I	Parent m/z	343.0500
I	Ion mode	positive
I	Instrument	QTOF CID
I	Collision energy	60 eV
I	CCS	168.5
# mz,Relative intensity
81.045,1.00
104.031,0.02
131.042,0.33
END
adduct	[M+H]+
candidate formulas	C8H16F2O10S (-1.5 ppm), C13H12F2N4OS2 (+1.9 ppm), C13H20Cl2O4S (-9.4 ppm); 128 CHNOPSFCl formulas within 10 ppm
formula	C13H12F2N4OS2
precursor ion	C13H13F2N4OS2+
smiles	CCn1c(SCc2nccn2C(F)F)nc2ccsc2c1=O
